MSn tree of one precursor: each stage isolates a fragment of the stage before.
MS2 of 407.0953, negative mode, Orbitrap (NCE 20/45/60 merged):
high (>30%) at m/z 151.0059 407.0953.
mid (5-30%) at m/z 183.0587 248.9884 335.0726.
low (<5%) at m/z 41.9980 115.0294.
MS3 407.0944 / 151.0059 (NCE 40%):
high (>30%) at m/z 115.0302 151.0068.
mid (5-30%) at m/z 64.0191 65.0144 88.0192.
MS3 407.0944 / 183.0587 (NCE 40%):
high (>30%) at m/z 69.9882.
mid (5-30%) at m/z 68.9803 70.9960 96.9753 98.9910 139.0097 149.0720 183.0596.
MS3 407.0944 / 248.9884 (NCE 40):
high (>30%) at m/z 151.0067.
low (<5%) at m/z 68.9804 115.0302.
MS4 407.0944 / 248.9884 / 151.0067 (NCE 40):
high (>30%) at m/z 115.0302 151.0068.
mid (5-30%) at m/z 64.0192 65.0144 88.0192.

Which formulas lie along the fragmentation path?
C18H20ClN4O3S-, minus C7H14N2O2 gives C11H6ClN2OS-
1. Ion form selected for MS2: [M-H]-
2. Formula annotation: C18H21ClN4O3S
3. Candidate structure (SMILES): CCOC(=O)N1CCN(C(=O)Cc2csc(Nc3cccc(Cl)c3)n2)CC1
